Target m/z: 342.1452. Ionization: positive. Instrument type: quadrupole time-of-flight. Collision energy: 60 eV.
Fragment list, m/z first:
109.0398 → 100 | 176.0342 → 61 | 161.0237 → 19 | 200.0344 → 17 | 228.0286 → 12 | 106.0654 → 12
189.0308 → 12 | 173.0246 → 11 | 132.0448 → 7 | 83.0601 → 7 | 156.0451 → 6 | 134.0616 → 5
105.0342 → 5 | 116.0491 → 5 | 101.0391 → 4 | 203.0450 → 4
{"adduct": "[M+H]+", "formula": "C18H19N3O4", "smiles": "Cc1nn(C(C)(C)C)cc1C(=O)Nc1ccc2oc(C(=O)O)cc2c1"}
